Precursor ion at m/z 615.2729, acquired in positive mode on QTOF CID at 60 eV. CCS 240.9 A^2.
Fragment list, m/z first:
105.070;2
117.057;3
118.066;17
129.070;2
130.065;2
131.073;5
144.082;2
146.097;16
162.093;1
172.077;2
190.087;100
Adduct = [2M+H]+
Formula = C18H17N3O2
Groups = aniline nitrogen, nitrile, carbamate, benzene ring
Smiles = CC(Nc1cccc(C#N)c1)c1cccc(N2CCOC2=O)c1
